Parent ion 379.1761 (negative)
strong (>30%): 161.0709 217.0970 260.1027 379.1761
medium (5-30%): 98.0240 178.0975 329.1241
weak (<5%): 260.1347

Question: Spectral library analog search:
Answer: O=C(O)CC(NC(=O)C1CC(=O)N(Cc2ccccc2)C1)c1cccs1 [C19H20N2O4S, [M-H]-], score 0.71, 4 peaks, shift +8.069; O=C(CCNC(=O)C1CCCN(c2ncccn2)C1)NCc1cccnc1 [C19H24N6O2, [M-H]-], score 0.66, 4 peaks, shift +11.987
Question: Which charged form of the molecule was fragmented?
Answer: [M-H]-
Question: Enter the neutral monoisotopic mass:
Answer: 380.1848
Question: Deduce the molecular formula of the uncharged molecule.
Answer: C21H24N4O3
Question: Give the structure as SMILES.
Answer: O=C(CCNC(=O)C1CC(=O)N(Cc2ccccc2)C1)NCc1cccnc1
Question: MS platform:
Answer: Orbitrap ID-X
Question: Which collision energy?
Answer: 20% (normalized)
